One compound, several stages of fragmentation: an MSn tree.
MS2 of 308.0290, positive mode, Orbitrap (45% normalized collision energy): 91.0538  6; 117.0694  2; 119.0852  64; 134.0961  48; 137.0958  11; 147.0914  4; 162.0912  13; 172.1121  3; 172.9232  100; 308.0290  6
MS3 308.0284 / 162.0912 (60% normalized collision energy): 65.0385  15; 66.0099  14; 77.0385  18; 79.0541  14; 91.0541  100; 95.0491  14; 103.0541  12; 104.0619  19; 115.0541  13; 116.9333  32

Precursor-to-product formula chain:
C14H15BrNO2+, minus C4H3BrO gives C10H12NO+
Ion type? [M+H]+
Molecular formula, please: C14H14BrNO2
Connectivity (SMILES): Cc1cc(C)c(NC(=O)c2ccc(Br)o2)c(C)c1
Name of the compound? 5-bromo-N-mesityl-2-furamide
